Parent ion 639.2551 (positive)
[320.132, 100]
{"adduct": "[2M+H]+", "neutral_mass": "319.1245", "formula": "C15H15F2N5O", "fragments": "320.132 C15H16F2N5O+", "instrument": "Bruker timsTOF Pro 2", "collision_energy": "20 eV", "ccs": "224.9"}
